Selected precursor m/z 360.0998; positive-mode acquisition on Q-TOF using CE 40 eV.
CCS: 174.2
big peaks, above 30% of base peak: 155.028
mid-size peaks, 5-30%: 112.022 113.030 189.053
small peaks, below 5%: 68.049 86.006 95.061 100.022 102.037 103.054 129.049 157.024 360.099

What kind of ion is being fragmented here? [M+H]+
Molecular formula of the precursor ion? C15H17F3N3O2S+
Major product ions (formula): 189.053 C9H8F3O+, 113.030 C5H7NS+, 112.022 C5H6NS+, 100.022 C4H6NS+
What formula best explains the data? C15H16F3N3O2S
Annotated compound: 3-[(4-methyl-1,3-thiazol-5-yl)methyl]-1-[(1S)-1-[4-(trifluoromethoxy)phenyl]ethyl]urea
Suggested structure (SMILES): Cc1ncsc1CNC(=O)NC(C)c1ccc(OC(F)(F)F)cc1
